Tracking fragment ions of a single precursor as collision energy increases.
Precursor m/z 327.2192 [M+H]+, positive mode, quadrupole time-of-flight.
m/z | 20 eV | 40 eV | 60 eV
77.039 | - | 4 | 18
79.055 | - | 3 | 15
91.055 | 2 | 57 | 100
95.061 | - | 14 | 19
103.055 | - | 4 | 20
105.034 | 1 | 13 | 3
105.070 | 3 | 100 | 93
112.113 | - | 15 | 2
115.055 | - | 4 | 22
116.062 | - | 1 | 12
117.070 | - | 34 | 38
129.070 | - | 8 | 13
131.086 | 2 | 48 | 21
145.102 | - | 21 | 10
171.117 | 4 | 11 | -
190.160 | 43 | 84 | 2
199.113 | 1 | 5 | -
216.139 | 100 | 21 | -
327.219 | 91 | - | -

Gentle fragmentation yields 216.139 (C14H18NO+) as the main ion, while stronger fragmentation makes 91.055 (C7H7+) the main ion.
FRAGMENTS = 216.139 C14H18NO+; 190.160 C13H20N+; 171.117 C13H15+; 145.102 C11H13+; 131.086 C10H11+; 129.070 C10H9+; 117.070 C9H9+; 116.062 C9H8+
FORMULA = C19H26N4O
SMILES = c1ccc(C2(C)CCCN(C(=O)NCCc3cn[nH]c3)CC2)cc1
